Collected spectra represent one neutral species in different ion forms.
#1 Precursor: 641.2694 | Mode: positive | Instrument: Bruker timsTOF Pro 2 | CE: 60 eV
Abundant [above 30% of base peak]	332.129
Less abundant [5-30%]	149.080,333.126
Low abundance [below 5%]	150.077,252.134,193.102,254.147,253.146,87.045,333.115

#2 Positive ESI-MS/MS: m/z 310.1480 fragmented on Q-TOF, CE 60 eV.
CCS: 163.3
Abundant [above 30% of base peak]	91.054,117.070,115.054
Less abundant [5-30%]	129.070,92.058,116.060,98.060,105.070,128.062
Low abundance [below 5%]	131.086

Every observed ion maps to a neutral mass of 309.1401 from 641.2694 as [2M+Na]+, 309.1407 from 310.1480 as [M+H]+.
What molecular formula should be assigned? C16H23NO3S. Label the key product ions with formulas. from the [2M+Na]+ precursor, 332.129 C16H23NNaO3S+, 252.134 C15H19NNaO+. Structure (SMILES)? CC(C(=O)N1CCCC1CCc1ccccc1)S(C)(=O)=O.
